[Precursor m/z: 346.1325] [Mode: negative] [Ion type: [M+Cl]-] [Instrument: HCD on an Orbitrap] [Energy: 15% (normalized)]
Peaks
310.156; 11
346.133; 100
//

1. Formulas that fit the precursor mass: C18H21N3O2 (-0.9 ppm), C15H25ClF3N (+1.1 ppm), C10H23ClFN7O (-1.8 ppm), C13H24F3N3S (-3.9 ppm); 13 CHNOPSFCl formulas within 5 ppm
2. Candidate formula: C18H21N3O2
3. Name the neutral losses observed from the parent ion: ClH (hydrogen chloride) to 310.156
4. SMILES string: Cc1ccc(C(=O)NCCCNC(=O)Cc2ccccc2)cn1
